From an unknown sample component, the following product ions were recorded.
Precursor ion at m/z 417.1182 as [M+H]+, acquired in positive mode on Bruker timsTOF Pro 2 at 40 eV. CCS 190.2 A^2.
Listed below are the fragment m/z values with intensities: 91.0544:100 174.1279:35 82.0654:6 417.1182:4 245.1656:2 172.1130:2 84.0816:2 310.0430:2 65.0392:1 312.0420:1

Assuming [M+H]+, what neutral mass results? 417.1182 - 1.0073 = 416.1109 Da.
Elemental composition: C21H25BrN2O2, +2.4 ppm, RDBE 10.
With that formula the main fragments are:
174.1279 C12H16N+, loss of C9H10BrNO2
91.0544 C7H7+, loss of C14H19BrN2O2; benzyl/tropylium
82.0654 C5H8N+, loss of C16H18BrNO2
These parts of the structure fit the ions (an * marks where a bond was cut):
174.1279 *C1CCN(Cc2ccccc2)CC1
91.0544 *Cc1ccccc1
82.0654 *C1CCN(*)CC1
Our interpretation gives N-(1-benzylpiperidin-4-yl)-3-(4-bromophenoxy)propanamide (C21H25BrN2O2): O=C(CCOc1ccc(Br)cc1)NC1CCN(Cc2ccccc2)CC1
